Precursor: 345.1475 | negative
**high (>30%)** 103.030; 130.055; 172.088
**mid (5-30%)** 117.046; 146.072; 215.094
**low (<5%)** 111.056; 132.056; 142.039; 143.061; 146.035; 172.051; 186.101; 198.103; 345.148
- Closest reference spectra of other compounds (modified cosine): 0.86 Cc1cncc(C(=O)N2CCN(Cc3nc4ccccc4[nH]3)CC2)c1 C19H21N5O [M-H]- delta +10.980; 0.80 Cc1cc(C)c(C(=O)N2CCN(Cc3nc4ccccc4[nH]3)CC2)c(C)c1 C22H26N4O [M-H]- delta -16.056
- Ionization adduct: [M-H]-
- Formulas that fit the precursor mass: C19H18N6O (+1.6 ppm), C15H23FN2O6 (+2.2 ppm), C8H21ClF2N10O (-2.5 ppm), C18H23ClN4O (-3.6 ppm), C10H25Cl2FN8 (-4.5 ppm); 65 CHNOPSFCl formulas within 10 ppm
- Elemental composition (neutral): C19H18N6O
- In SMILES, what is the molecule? N#Cc1ccc(C(=O)N2CCN(Cc3nc4ccccc4[nH]3)CC2)nc1
- Instrument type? Bruker timsTOF Pro 2
- Energy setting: 40 eV
- CCS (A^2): 182.0
